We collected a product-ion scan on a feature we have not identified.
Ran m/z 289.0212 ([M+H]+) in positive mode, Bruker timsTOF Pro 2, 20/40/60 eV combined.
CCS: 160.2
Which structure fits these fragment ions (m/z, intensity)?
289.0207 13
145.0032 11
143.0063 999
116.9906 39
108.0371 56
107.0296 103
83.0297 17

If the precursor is [M+H]+, then M = 289.0212 - 1.0073 = 288.0139 Da.
Formula: C11H10ClFN2O2S, +1.3 ppm, RDBE 7 (one of 61 candidates at 10 ppm).
Formulas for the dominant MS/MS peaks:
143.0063 C7H5ClF+, loss of C4H6N2O2S
108.0371 C7H5F+, loss of C4H6ClN2O2S
107.0296 C7H4F+, loss of C4H7ClN2O2S
Matched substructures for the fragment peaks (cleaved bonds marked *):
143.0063 *Cc1ccc(F)c(Cl)c1
108.0371 *Cc1ccc(F)c(*)c1
107.0296 *Cc1ccc(F)c(*)c1
Compound: CS(=O)(=O)c1nccn1Cc1ccc(F)c(Cl)c1; Formula: C11H10ClFN2O2S
